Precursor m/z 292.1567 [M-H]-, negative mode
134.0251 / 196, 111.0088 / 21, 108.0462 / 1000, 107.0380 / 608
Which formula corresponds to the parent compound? C16H23NO4
Major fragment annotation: 134.0251 C7H4NO2-, 108.0462 C6H6NO-, 107.0380 C6H5NO-
Which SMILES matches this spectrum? c1ccc(NC(=O)CC(CC)(CC)C(=O)O)c(OCC)c1
Which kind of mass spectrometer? Bruker timsTOF Pro 2
Which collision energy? 60 eV
CCS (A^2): 168.6
